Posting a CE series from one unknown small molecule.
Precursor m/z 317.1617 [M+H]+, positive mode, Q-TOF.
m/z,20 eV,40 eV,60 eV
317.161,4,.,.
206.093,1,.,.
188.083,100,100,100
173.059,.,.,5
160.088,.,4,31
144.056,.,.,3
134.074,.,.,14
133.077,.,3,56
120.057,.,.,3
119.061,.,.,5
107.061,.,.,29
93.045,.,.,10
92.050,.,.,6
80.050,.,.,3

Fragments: 188.083 C10H10N3O+, 160.088 C9H10N3+
Formula: C16H20N4O3
Smiles: Cc1cc(C)n2nc(C)c(C(=O)N3CCC(C)(C(=O)O)C3)c2n1
Name: 3-methyl-1-{2,5,7-trimethylpyrazolo[1,5-a]pyrimidine-3-carbonyl}pyrrolidine-3-carboxylic acid
